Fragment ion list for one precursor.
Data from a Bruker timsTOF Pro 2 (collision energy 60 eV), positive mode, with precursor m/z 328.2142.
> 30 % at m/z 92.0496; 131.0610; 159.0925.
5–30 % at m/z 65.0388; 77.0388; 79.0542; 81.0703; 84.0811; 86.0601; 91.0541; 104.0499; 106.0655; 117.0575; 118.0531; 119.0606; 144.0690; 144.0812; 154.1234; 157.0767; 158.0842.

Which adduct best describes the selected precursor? [M+H]+
How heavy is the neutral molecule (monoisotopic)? 327.2059
Best-matching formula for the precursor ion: C18H26N5O+
Fragment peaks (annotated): 154.1234 C9H16NO+, 92.0496 C6H6N+, 91.0541 C7H7+, 84.0811 C5H10N+, 81.0703 C6H9+, 79.0542 C6H7+, 77.0388 C6H5+, 65.0388 C5H5+
Fragment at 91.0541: C7H7+
Single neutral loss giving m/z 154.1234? C9H10N4
Class-specific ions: 77.0388 = phenyl
Formula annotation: C18H25N5O
Index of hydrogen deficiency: 9
Identify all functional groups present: tertiary amine, benzene ring, morpholine
Name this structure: 4-[3-(1-phenyl-1H-1,2,3,4-tetrazol-5-yl)propyl]-octahydro-2H-1,4-benzoxazine
Structure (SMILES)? C1CN(CCCc2nnnn2-c2ccccc2)C2CCCCC2O1
